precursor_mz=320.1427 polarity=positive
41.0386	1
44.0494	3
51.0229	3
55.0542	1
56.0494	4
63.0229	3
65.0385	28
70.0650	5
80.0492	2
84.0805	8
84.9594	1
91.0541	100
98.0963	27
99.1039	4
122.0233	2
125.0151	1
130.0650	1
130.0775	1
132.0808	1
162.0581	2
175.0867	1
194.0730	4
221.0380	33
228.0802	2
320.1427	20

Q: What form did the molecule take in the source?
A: [M+H]+
Q: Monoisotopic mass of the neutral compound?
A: 319.1354
Q: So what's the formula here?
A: C16H21N3O2S
Q: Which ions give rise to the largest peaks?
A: 221.0380 C10H9N2O2S+, 99.1039 C6H13N+, 98.0963 C6H12N+, 91.0541 C7H7+, 84.0805 C5H10N+, 70.0650 C4H8N+, 65.0385 C5H5+, 56.0494 C3H6N+
Q: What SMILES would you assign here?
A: CC1CCCN(S(=O)(=O)c2cnn(Cc3ccccc3)c2)C1
Q: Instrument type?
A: Orbitrap ID-X, MSn scans merged into one pseudo-MS2
Q: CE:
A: NCE 20/30/40/60 merged
